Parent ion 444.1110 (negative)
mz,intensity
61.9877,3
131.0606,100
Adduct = [M-H]-
Neutral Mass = 445.1185
Candidate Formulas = C20H21Cl2N7O (-0.4 ppm), C18H25ClFN5OS2 (+2.2 ppm), C13H17ClF5N9O (+4.0 ppm), C12H26F3N3O7S2 (+4.2 ppm); 131 CHNOPSFCl formulas within 5 ppm
Formula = C20H21Cl2N7O
Groups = tertiary amine; urea; benzene ring; piperazine; aryl chloride
Smiles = Cc1ccc(-n2nnnc2CN2CCN(C(=O)Nc3ccc(Cl)c(Cl)c3)CC2)cc1
Instrument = Orbitrap ID-X
Collision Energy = NCE 30
